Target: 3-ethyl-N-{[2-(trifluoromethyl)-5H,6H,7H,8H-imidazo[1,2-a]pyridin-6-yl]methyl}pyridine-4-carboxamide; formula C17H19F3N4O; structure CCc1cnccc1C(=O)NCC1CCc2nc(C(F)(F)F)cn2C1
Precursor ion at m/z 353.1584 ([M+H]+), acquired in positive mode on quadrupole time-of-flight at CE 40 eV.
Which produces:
MAJOR, over 30% | 134.0606 [C8H8NO+]
MODERATE, 5 to 30% | 106.0656 [C7H8N+],161.0712 [C9H9N2O+],163.0670 [C9H8FN2+],163.0864 [C9H11N2O+],181.0773,183.0732 [C9H9F2N2+],201.0836,203.0800 [C9H10F3N2+],221.0899,333.1527 [C17H19F2N4O+],353.1594 [C17H20F3N4O+]
MINOR, up to 5% | 78.0338 [C5H4N+],108.0810 [C7H10N+],116.0500 [C8H6N+],149.0322 [C5H4F3N2+],191.0792 [C8H10F3N2+],246.0848 [C10H11F3N3O+],293.1399 [C17H17N4O+],313.1461 [C17H18FN4O+]
